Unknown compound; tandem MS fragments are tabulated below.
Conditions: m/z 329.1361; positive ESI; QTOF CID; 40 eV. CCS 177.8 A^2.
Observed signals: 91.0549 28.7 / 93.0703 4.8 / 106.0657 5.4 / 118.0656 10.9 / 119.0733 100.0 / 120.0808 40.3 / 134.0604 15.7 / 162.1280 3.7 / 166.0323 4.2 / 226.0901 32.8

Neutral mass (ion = [M+H]+): 329.1361 - 1.0073 = 328.1288 Da.
Candidates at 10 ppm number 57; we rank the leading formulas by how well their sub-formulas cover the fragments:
C13H18F2N6S +2.0 ppm, 100%
C15H24N2O2S2 +2.8 ppm, 100%
C15H19ClF2N4 +6.7 ppm, 100%
C14H20N2O7 +5.4 ppm, 98%
C10H17ClN10O +3.9 ppm, 97%
The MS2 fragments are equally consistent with C15H24N2O2S2 and with C13H18F2N6S; C15H24N2O2S2 is the formula (+2.8 ppm, RDBE 5).
Reading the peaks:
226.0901 C11H16NO2S+, loss of C4H9NS
120.0808 C8H10N+, loss of C7H15NO2S2
119.0733 C8H9N+, loss of C7H16NO2S2
118.0656 C8H8N+, loss of C7H17NO2S2
91.0549 C7H7+, loss of C8H18N2O2S2; benzyl/tropylium
Fragment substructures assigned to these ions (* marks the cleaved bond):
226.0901 *Cc1ccc(C)c(NS(=O)(=O)CCC)c1
120.0808 *Cc1ccc(C)c(N*)c1
119.0733 *Cc1ccc(C)c(N*)c1
118.0656 *Cc1ccc(C)c(N*)c1
The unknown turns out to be N-{2-methyl-5-[(thiomorpholin-4-yl)methyl]phenyl}propane-1-sulfonamide; its formula is C15H24N2O2S2 and its SMILES is CCCS(=O)(=O)Nc1cc(CN2CCSCC2)ccc1C.
